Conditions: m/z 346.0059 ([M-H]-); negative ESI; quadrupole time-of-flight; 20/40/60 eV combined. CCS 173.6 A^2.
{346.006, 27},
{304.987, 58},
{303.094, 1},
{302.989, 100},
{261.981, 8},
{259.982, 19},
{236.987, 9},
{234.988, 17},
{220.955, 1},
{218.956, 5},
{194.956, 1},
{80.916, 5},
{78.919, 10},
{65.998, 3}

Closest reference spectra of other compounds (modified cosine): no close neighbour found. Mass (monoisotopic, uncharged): 347.0130. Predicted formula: C12H10BrN7O. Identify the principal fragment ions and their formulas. 259.982 C11H7BrN3-; 234.988 C10H8BrN2-; 218.956 C9H4BrN2-; 78.919 Br-. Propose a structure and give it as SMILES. Cc1c(C(=O)Nc2nnn[nH]2)cnn1-c1cccc(Br)c1.
